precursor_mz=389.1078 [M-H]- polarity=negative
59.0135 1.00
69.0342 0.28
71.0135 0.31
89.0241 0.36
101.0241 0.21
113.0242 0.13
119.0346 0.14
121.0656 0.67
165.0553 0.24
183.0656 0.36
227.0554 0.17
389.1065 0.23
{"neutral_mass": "390.1162", "formula": "C16H22O11", "diagnostic_ions": "113.0242 = hexuronic-acid or hexose ring fragment, 59.0135 = acetate or sugar cross-ring ion", "class": "Organic oxygen compounds / Organooxygen compounds", "smiles": "CC1OC(=O)CC2C(C(=O)O)=COC(OC3OC(CO)C(O)C(O)C3O)C12", "main_family": "Oleaceae", "instrument": "Orbitrap ID-X", "collision_energy": "NCE 20/30/60 merged"}
